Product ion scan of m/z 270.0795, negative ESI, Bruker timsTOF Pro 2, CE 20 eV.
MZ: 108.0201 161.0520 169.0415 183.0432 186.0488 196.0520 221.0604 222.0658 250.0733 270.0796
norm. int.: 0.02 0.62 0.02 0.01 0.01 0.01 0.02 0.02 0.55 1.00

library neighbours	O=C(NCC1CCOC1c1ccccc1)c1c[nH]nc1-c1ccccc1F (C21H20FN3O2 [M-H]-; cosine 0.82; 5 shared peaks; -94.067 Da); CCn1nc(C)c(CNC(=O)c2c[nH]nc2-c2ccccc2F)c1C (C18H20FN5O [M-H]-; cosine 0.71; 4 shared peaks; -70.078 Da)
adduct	[M-H]-
neutral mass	271.0869
candidate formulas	C13H10FN5O (-0.6 ppm), C10H16F3NO2S (+5.1 ppm), C13H13N5S (-8.8 ppm); 24 CHNOPSFCl formulas within 10 ppm
formula	C13H10FN5O
fragments	250.0733 C13H8N5O-; 161.0520 C9H6FN2-
smiles	O=C(Nc1cn[nH]c1)c1c[nH]nc1-c1ccccc1F
